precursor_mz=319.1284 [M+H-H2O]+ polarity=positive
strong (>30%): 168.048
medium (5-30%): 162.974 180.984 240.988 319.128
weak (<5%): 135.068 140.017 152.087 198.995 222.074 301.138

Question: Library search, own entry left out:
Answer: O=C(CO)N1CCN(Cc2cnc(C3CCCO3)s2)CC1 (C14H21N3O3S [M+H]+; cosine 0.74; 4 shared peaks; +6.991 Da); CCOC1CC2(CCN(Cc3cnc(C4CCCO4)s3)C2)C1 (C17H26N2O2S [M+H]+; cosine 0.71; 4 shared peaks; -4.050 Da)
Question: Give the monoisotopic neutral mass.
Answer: 336.1308
Question: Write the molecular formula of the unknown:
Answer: C17H21FN2O2S
Question: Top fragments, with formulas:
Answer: 168.048 C8H10NOS+
Question: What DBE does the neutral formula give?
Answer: 8
Question: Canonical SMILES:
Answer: CC(O)(CNCc1cnc(C2CCCO2)s1)c1ccc(F)cc1
Question: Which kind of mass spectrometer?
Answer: Orbitrap ID-X
Question: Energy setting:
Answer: NCE 15%
